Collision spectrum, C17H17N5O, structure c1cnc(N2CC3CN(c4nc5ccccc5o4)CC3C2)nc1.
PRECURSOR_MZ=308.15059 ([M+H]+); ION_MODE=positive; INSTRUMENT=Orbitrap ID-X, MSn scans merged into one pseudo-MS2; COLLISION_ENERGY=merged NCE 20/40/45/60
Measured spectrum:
<pre>
mass:44.04938 | ab:16 | label:C2H6N+
mass:65.03848 | ab:16 | label:C5H5+
mass:67.05394 | ab:2 | label:C5H7+
mass:68.04932 | ab:5 | label:C4H6N+
mass:92.04934 | ab:3 | label:C6H6N+
mass:93.03335 | ab:4
mass:93.04459 | ab:4 | label:C5H5N2+
mass:95.06023 | ab:3
mass:96.05540 | ab:4 | label:C4H6N3+
mass:97.03951 | ab:5
mass:108.05541 | ab:10 | label:C5H6N3+
mass:119.06023 | ab:6 | label:C7H7N2+
mass:120.04426 | ab:28 | label:C7H6NO+
mass:122.07111 | ab:18 | label:C6H8N3+
mass:146.07108 | ab:31 | label:C8H8N3+
mass:147.05511 | ab:10 | label:C8H7N2O+
mass:160.08681 | ab:9 | label:C9H10N3+
mass:161.07081 | ab:2 | label:C9H9N2O+
mass:174.10260 | ab:4 | label:C10H12N3+
mass:308.15046 | ab:100 | label:C17H18N5O+
</pre>
